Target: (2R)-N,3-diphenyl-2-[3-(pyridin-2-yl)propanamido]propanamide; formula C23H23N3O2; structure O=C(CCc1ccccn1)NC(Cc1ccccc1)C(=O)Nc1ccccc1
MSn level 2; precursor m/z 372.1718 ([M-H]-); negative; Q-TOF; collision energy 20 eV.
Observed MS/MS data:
# DOMINANT (above 30% of base peak)
222.0925 [C15H12NO-], 239.1190 [C15H15N2O-], 372.1720 [C23H22N3O2-]
# INTERMEDIATE (5-30%)
149.0722 [C8H9N2O-], 279.1150 [C17H15N2O2-]
